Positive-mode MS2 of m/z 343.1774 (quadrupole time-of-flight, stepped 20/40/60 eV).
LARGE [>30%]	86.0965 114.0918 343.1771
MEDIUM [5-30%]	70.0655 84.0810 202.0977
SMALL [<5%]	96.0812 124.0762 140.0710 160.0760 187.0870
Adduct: [M+H]+
What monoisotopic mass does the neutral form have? 342.1692
Anyone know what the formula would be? C18H22N4O3
Parent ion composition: C18H23N4O3+
Write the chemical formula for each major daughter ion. 202.0977 C11H12N3O+; 114.0918 C6H12NO+; 86.0965 C5H12N+; 84.0810 C5H10N+; 70.0655 C4H8N+
Are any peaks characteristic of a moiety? 70.0655 = pyrrolinium (proline/pyrrolidine immonium)
Enter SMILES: CC1CN(C)CC(c2nc(-c3cccc(N4CCCC4=O)c3)no2)O1
Assigned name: 1-(3-{5-[(2R,6R)-4,6-dimethylmorpholin-2-yl]-1,2,4-oxadiazol-3-yl}phenyl)pyrrolidin-2-one
